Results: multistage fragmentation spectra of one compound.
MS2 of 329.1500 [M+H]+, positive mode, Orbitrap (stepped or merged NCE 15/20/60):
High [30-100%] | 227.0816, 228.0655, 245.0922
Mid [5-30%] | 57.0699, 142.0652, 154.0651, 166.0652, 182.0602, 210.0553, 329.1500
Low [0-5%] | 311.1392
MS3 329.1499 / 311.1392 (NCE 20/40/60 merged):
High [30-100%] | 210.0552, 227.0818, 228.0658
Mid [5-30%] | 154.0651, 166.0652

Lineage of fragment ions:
C18H21N2O4+, minus H2O gives C18H19N2O3+
formula: C18H20N2O4
smiles: CC(C)CC(=O)n1cc(C(N)=O)c(=O)cc1C(O)c1ccccc1
